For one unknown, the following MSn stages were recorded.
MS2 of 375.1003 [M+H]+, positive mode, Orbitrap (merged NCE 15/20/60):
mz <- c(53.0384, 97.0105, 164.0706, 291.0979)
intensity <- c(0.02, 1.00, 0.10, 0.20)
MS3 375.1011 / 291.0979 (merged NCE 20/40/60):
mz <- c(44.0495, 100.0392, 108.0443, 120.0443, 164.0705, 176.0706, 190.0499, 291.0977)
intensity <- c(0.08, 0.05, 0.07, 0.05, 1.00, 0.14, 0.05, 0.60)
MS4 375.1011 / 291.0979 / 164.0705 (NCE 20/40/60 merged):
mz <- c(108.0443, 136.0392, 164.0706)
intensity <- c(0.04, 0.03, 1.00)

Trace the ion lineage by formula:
C18H19N2O5S+, minus C4H4S gives C14H15N2O5+, minus C5H5NO3 gives C9H10NO2+
1. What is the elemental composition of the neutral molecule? C18H18N2O5S
2. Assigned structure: O=C(Nc1ccc2c(c1)OCCO2)C1COCC(=O)N1Cc1cccs1
